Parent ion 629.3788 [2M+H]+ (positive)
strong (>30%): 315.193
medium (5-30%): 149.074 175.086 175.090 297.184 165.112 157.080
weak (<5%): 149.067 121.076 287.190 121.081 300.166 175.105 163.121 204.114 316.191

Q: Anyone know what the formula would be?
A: C16H22N6O
Q: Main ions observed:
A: 315.193 C16H23N6O+, 175.086 C10H11N2O+, 165.112 C8H13N4+
Q: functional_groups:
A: amide, pyridine
Q: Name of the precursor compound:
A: N,N-dimethyl-4-[3-(propan-2-yl)-5H,6H,7H,8H-[1,2,4]triazolo[4,3-a]pyrazine-7-carbonyl]pyridin-2-amine
Q: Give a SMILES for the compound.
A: CC(C)c1nnc2n1CCN(C(=O)c1ccnc(N(C)C)c1)C2
Q: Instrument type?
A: Bruker timsTOF Pro 2
Q: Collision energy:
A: 60 eV
Q: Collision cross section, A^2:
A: 252.8
